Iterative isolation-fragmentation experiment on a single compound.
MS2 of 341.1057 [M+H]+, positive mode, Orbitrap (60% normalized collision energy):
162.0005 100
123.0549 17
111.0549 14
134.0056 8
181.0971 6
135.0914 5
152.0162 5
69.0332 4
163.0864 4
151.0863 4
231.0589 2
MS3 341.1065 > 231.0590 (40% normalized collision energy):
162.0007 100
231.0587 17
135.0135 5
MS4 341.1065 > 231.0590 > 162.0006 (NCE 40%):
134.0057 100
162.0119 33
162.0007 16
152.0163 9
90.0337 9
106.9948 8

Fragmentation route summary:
C17H17N4O2S+ -(C5H6N2O)-> C12H11N2OS+ -(C4H7N)-> C8H4NOS+
Question: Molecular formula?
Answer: C17H16N4O2S
Question: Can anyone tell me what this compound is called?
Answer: 2-{[1-(1,3-benzothiazole-6-carbonyl)azetidin-3-yl]methyl}-6-methyl-2,3-dihydropyridazin-3-one
Question: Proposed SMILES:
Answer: Cc1ccc(=O)n(CC2CN(C(=O)c3ccc4ncsc4c3)C2)n1
